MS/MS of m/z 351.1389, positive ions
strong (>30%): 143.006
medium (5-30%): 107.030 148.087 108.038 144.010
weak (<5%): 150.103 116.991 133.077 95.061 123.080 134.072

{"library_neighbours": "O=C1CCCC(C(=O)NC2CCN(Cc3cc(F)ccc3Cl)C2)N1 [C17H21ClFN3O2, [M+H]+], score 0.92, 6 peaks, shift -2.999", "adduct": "[M+H]+", "candidate_formulas": "C20H21F3S (0.0 ppm), C17H20ClFN4O (+1.9 ppm), C10H22N8O2S2 (+2.6 ppm), C15H25ClFN2O2P (-2.8 ppm); 80 CHNOPSFCl formulas within 10 ppm", "formula": "C17H20ClFN4O", "smiles": "CN1C(=O)CCC(NCc2cc(Cl)ccc2F)C1c1ccnn1C", "instrument": "Bruker timsTOF Pro 2", "collision_energy": "60 eV", "ccs": "202.6"}
